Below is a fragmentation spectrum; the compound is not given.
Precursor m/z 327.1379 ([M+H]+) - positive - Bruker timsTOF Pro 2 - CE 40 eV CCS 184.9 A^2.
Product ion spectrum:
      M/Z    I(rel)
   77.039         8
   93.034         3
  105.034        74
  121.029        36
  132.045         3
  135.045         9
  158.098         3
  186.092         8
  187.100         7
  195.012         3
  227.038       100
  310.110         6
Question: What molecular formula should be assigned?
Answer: C15H22N2O4S
Question: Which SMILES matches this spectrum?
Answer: COCCS(=O)(=O)c1ccc(C(=O)N2CCCC(N)C2)cc1
